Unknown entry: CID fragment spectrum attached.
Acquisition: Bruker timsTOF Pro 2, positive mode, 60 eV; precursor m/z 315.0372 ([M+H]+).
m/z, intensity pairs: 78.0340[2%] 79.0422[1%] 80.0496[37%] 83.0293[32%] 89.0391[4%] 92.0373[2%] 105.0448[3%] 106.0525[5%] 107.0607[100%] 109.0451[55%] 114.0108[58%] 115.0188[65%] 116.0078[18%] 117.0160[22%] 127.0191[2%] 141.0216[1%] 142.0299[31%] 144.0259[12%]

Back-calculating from [M+H]+, 315.0372 - 1.0073 yields a neutral mass of 314.0299 Da.
Taking C13H12ClFN2O2S from the 90 candidates at 10 ppm (+2.3 ppm error, RDBE 8).
The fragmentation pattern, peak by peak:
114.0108 C5H5ClN+, loss of C8H8FNO2S
109.0451 C7H6F+, loss of C6H7ClN2O2S; fluorobenzyl
107.0607 C6H7N2+, loss of C7H6ClFO2S
106.0525 C6H6N2+, loss of C7H7ClFO2S
89.0391 C7H5+, loss of C6H8ClFN2O2S
Fragmentation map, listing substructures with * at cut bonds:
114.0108 *c1ccnc(*)c1Cl
109.0451 *c1ccc(F)c(C)c1
107.0607 *Nc1ccnc(C)c1*
106.0525 *Nc1ccnc(C)c1*
So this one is N-(3-chloro-2-methylpyridin-4-yl)-4-fluoro-3-methylbenzene-1-sulfonamide, C13H12ClFN2O2S, with SMILES Cc1cc(S(=O)(=O)Nc2ccnc(C)c2Cl)ccc1F.
